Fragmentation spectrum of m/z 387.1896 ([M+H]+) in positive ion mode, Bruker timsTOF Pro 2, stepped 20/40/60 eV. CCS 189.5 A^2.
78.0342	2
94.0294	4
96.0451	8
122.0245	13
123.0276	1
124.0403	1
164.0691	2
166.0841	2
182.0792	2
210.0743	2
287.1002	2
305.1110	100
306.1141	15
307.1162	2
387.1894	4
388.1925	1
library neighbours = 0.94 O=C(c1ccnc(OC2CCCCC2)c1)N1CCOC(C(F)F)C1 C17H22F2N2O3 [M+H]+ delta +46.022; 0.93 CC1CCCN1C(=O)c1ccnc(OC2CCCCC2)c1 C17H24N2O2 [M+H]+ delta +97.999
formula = C19H25F3N2O3
precursor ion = C19H26F3N2O3+
smiles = O=C(c1ccnc(OC2CCCCC2)c1)N1CCCC(O)(C(F)(F)F)CC1
name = 1-[2-(cyclohexyloxy)pyridine-4-carbonyl]-4-(trifluoromethyl)azepan-4-ol
